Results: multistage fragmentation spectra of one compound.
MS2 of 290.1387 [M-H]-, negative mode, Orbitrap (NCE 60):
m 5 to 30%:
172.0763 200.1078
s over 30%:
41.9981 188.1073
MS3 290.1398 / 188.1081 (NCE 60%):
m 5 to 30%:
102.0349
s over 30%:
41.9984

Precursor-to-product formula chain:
C16H20NO4-, minus C4H6O3 gives C12H14NO-
{"formula": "C16H21NO4", "smiles": "C(CN(Cc1ccccc1)C(=O)C1CCOCC1)C(=O)O"}
